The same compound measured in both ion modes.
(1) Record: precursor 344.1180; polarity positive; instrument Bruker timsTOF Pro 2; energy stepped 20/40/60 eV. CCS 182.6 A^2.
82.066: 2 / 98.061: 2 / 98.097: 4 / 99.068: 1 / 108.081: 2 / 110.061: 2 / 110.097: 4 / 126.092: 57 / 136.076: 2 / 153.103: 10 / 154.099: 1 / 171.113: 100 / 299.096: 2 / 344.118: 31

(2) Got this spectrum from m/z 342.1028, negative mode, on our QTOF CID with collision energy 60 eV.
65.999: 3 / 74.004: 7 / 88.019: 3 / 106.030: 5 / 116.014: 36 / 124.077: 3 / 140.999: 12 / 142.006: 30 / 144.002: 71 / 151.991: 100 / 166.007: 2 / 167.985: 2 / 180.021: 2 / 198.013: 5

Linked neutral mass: 343.1107 from 344.1180 as [M+H]+, 343.1101 from 342.1028 as [M-H]-
1. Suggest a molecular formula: C15H19ClFN3O3
2. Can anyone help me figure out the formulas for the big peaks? from the [M+H]+ precursor, 171.113 C8H15N2O2+; 153.103 C8H13N2O+; 126.092 C7H12NO+; 110.097 C7H12N+; 98.097 C6H12N+
3. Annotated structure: CC(C(=O)Nc1cc(Cl)ccc1F)N1CCCC(O)(C(N)=O)C1
